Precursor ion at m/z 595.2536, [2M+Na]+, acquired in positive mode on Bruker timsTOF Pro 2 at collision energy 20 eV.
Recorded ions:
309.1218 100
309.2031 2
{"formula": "C16H18N2O3", "fragments": "309.1218 C16H18N2NaO3+", "rdbe": "9"}
